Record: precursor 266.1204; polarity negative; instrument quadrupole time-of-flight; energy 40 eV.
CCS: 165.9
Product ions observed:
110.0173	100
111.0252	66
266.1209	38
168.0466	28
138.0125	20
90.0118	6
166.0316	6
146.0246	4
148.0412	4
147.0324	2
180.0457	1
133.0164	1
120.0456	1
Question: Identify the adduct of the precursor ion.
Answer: [M-H]-
Question: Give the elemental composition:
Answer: C14H18FNO3
Question: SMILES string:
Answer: C1CC(O)CCC1N(C)C(=O)c1ccc(O)cc1F
Question: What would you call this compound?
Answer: 2-fluoro-4-hydroxy-N-methyl-N-[(1r,4r)-4-hydroxycyclohexyl]benzamide
